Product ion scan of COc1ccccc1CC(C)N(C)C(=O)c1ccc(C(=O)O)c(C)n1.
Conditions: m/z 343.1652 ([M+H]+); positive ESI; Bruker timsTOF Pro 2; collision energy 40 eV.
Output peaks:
M/Z	abundance (%)	label
121.0653	100	C8H9O+
91.0545	29	C7H7+
149.0963	8	C10H13O+
177.0661	7	C9H9N2O2+
93.0703	7	C7H9+
136.0397	5	C7H6NO2+
